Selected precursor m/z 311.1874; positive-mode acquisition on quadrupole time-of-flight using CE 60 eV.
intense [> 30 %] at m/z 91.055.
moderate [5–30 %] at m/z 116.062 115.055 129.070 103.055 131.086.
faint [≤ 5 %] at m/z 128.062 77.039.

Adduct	[M+H]+
Formula	C18H22N4O
Smiles	O=C(N1CCC(n2ccnn2)CC1)C1(Cc2ccccc2)CC1
